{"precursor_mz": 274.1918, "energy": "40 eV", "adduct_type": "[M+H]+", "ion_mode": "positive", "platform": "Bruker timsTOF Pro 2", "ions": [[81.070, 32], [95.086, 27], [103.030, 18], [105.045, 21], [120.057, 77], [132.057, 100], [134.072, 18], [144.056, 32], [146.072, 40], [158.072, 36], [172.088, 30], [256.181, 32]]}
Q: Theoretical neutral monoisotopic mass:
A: 273.1841
Q: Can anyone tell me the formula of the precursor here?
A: C16H24N3O+
Q: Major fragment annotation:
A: 256.181 C16H22N3+, 158.072 C9H8N3+, 146.072 C8H8N3+, 132.057 C7H6N3+, 120.057 C6H6N3+
Q: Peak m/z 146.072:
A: C8H8N3+
Q: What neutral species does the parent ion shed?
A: H2O (water) to 256.181
Q: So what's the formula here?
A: C16H23N3O
Q: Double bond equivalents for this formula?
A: 7
Q: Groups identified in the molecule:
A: alcohol, aniline nitrogen, nitrile, pyridine, piperidine
Q: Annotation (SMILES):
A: CC(C)(C)C1CCC(CO)N(c2ncccc2C#N)C1
